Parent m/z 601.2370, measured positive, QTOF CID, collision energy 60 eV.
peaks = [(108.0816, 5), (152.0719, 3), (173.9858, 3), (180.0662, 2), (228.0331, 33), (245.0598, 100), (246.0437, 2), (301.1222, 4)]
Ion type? [2M+H]+
Monoisotopic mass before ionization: 300.1144
State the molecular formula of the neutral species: C13H20N2O4S
Fragment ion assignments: 228.0331 C9H10NO4S+; 108.0816 C7H10N+
Suggested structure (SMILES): CC(C)(C)NS(=O)(=O)c1ccc(C(=O)N2CCCC2)o1
